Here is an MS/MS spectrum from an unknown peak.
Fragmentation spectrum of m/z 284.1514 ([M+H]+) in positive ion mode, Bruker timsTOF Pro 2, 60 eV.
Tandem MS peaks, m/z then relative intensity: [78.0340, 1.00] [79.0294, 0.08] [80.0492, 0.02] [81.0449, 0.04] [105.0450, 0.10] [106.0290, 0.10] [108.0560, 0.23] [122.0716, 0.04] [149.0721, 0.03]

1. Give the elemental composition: C15H17N5O
2. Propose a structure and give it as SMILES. O=C(c1ccccn1)N1CCCN(c2ncccn2)CC1
